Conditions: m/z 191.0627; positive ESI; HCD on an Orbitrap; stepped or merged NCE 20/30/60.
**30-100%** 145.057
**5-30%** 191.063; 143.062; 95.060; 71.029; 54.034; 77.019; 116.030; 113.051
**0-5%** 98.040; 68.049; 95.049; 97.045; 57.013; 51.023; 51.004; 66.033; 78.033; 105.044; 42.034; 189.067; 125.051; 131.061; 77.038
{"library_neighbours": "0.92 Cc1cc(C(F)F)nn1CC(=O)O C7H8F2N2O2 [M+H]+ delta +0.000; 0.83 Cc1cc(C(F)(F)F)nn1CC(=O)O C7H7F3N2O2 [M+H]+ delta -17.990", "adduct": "[M+H]+", "neutral_mass": "190.0554", "candidate_formulas": "C7H8F2N2O2 (+0.2 ppm), C8H12FO2P (-2.5 ppm), C12H11Cl (+2.6 ppm), C9H12ClFO (-3.4 ppm)", "formula": "C7H8F2N2O2", "fragments": "145.057 C6H7F2N2+; 143.062 C6H8FN2O+; 116.030 C5H4F2N+; 113.051 C5H6FN2+; 95.060 C5H7N2+", "smiles": "Cc1cc(C(F)F)n(CC(=O)O)n1"}
